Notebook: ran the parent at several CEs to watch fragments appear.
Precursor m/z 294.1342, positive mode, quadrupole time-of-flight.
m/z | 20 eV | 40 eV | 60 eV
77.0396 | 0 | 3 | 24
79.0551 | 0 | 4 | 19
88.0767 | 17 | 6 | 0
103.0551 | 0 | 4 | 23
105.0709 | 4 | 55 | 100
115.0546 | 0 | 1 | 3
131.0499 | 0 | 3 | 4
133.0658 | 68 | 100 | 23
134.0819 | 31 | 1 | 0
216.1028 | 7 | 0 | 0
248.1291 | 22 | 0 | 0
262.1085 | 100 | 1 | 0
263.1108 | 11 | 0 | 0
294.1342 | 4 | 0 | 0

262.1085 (C14H16NO4+) dominates at low energy and 105.0709 (C8H9+) at high energy.
{"adduct": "[M+H]+", "fragments": "262.1085 C14H16NO4+; 248.1291 C14H18NO3+; 134.0819 C5H12NO3+; 133.0658 C9H9O+; 105.0709 C8H9+; 103.0551 C8H7+; 88.0767 C4H10NO+; 79.0551 C6H7+", "formula": "C15H19NO5", "smiles": "COCCC(NC(=O)C1CCOc2ccccc21)C(=O)O", "name": "2-[(3,4-dihydro-2H-1-benzopyran-4-yl)formamido]-4-methoxybutanoic acid"}
